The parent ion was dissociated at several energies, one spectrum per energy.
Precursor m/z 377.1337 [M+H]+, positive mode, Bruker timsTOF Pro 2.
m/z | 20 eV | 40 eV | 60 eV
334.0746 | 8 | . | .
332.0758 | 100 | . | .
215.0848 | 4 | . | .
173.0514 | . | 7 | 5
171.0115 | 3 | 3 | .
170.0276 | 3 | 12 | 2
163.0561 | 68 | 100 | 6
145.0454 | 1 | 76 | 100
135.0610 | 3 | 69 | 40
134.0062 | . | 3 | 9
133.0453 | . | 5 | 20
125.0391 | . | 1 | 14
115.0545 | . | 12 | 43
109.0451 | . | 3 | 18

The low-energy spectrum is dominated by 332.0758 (C17H15FNO3S+), the high-energy spectrum by 145.0454 (C10H6F+).
1. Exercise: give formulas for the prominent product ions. 332.0758 C17H15FNO3S+; 163.0561 C10H8FO+; 145.0454 C10H6F+; 135.0610 C9H8F+; 133.0453 C9H6F+; 125.0391 C10H5+; 115.0545 C9H7+; 109.0451 C7H6F+
2. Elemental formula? C19H21FN2O3S
3. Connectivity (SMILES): CN(C)S(=O)(=O)c1ccccc1CNC(=O)C1CC1c1ccc(F)cc1
4. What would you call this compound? (1R,2R)-N-{[2-(dimethylsulfamoyl)phenyl]methyl}-2-(4-fluorophenyl)cyclopropane-1-carboxamide
